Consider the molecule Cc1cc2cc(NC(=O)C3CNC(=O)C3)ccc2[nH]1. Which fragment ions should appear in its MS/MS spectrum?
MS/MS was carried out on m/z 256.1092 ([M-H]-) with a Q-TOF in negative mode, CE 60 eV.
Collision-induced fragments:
128.051 <60>; 130.055 <1000>; 143.062 <38>; 144.070 <889>; 144.075 <128>; 145.077 <214>; 154.055 <122>; 157.075 <73>; 171.053 <88>
